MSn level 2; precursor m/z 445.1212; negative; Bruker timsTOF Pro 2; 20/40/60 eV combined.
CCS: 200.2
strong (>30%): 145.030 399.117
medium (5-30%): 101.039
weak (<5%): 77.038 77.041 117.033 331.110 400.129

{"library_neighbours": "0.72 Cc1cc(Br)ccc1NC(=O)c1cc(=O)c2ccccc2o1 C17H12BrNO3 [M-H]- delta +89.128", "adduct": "[M+HCOO]-", "formula": "C21H18F2N2O4", "fragments": "399.117 C21H17F2N2O4-; 145.030 C9H5O2-; 101.039 C8H5-", "smiles": "O=C(NC1CCN(c2ccccc2OC(F)F)C1)c1cc(=O)c2ccccc2o1"}
